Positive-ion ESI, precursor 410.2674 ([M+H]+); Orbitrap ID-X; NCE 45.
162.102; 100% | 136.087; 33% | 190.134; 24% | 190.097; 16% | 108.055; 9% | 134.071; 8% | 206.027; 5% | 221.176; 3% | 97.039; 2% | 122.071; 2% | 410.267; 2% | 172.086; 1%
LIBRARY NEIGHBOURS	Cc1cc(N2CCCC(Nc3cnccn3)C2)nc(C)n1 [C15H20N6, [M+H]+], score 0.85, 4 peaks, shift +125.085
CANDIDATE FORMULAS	C20H40ClNO5 (+1.5 ppm), C24H34F3NO (+2.1 ppm), C22H31N7O (+2.7 ppm), C18H36FN3O6 (+3.2 ppm), C26H35NO3 (-3.8 ppm); 22 CHNOPSFCl formulas within 5 ppm
FORMULA	C22H31N7O
SMILES	Cc1cc(N2CCC(N(C)C(=O)C3CCCN(c4ncccn4)C3)CC2)nc(C)n1
